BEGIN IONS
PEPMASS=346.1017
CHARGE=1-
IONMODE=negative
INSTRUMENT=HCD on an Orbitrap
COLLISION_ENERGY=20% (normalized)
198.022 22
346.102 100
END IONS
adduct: [M-H]-
formula: C20H17N3OS
rdbe: 14
groups: aniline nitrogen, benzene ring, thiophene, pyrimidine
smiles: c1ccc(C)cc1NCc1nc2scc(-c3ccccc3)c2c(=O)[nH]1
